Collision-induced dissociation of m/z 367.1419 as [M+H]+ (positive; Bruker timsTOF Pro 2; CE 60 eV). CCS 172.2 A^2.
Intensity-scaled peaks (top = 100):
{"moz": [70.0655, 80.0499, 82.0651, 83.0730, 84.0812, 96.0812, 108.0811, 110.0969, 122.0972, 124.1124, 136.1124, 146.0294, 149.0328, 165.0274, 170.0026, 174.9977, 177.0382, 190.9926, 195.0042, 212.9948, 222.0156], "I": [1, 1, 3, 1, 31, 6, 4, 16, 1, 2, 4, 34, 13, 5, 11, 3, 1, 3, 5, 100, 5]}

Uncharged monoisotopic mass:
366.1337
PRECURSOR_FORMULA:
C14H22F3N4O2S+
Top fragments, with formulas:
212.9948 C5H4F3N2O2S+; 170.0026 C5H4N3O2S+; 149.0328 C5H4F3N2+; 110.0969 C7H12N+; 84.0812 C5H10N+
Fragment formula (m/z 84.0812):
C5H10N+
Precursor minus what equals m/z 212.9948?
C9H18N2
Molecular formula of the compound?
C14H21F3N4O2S
Equivalents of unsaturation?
5
Annotated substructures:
tertiary amine; sulfonamide; pyrrolidine; pyrazole; trifluoromethyl
Best-matching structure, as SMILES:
Cn1cc(S(=O)(=O)N2CCCC2CN2CCCC2)c(C(F)(F)F)n1
